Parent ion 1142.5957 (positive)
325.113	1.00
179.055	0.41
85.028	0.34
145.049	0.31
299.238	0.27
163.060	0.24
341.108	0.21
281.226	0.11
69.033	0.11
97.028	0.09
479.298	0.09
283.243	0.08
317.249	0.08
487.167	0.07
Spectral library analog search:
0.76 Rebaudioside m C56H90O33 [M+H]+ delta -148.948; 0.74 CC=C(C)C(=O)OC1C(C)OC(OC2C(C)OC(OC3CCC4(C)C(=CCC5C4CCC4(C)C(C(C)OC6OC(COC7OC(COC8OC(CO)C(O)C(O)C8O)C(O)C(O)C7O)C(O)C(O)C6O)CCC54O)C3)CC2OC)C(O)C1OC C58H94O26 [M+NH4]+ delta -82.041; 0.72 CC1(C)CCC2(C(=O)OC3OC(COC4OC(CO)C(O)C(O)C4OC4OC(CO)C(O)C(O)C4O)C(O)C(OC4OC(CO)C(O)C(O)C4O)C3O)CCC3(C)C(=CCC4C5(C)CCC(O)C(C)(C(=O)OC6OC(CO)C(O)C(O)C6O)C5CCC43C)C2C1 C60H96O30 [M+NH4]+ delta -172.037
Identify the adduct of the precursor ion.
[M+NH4]+
So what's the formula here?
C53H88O25
Interpreted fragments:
325.113 C12H21O10+; 179.055 C6H11O6+; 85.028 C4H5O2+
Inferred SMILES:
COC1CC(OC2CCC3(C)C(=CCC4C3CCC3(C)C(C(C)O)CCC43O)C2)OC(C)C1OC1OC(C)C(OC2OC(COC3OC(COC4OC(CO)C(O)C(O)C4O)C(O)C(O)C3O)C(O)C(O)C2O)C(OC)C1O
Which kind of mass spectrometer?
Orbitrap ID-X
CE:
NCE 15/20/60 merged
